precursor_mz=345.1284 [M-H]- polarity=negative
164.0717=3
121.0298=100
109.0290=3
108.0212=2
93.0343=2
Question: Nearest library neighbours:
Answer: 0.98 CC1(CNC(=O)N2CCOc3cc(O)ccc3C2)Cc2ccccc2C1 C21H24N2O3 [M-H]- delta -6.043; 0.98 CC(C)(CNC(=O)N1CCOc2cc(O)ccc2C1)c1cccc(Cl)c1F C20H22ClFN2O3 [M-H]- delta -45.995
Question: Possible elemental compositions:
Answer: C18H22N2O3S (+1.6 ppm), C19H15FN6 (+4.2 ppm), C13H22F4N2O2S (+5.4 ppm), C9H21F2N6O4P (+7.7 ppm), C15H26N2O3S2 (-8.1 ppm); 79 CHNOPSFCl formulas within 10 ppm
Question: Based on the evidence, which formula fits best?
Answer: C18H22N2O3S
Question: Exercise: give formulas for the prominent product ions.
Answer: 164.0717 C9H10NO2-; 121.0298 C7H5O2-; 109.0290 C6H5O2-
Question: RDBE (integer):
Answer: 9
Question: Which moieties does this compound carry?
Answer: phenol; urea; benzene ring; thiophene
Question: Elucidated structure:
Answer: CC(CNC(=O)N1CCOc2cc(O)ccc2C1)Cc1cccs1
Question: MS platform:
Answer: Bruker timsTOF Pro 2
Question: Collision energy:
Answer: 40 eV
Question: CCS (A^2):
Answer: 180.3
